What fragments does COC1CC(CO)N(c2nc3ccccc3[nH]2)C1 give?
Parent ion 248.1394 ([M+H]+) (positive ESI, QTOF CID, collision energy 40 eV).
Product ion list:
119.061;0.25, 131.061;0.22, 132.066;0.27, 133.065;0.55, 146.072;0.31, 158.072;1.00, 160.087;0.19, 170.073;0.18, 172.087;0.71, 174.067;0.24, 198.103;0.62
CCS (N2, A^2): 155.6
